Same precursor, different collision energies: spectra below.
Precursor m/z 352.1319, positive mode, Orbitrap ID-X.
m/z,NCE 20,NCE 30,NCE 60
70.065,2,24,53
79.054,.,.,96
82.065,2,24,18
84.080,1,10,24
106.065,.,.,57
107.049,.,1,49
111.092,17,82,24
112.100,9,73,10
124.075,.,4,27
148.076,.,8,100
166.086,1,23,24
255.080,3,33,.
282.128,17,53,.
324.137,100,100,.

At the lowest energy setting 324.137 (C15H22N3O3S+) is the base peak; at the highest, 148.076 (C9H10NO+) is.
How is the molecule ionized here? [M+H]+
Give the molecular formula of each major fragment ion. 324.137 C15H22N3O3S+, 282.128 C13H20N3O2S+, 255.080 C11H15N2O3S+, 148.076 C9H10NO+, 124.075 C7H10NO+, 112.100 C6H12N2+, 111.092 C6H11N2+, 107.049 C7H7O+
What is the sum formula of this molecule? C16H21N3O4S
Proposed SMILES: CC(=O)Nc1cc(S(=O)(=O)N2CCN(C3CC3)C(=O)C2)ccc1C
